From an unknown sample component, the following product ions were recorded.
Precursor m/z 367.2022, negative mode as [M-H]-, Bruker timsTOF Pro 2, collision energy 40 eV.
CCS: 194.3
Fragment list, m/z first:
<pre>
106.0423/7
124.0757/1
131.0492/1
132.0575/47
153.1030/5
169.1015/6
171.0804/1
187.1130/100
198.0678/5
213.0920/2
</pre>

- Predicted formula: C22H28N2O3
- Detected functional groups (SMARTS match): amide, benzene ring
- Canonical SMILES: Cc1noc(C)c1C(C)CNC(=O)C1CC12CC(C)(C)Oc1ccccc12
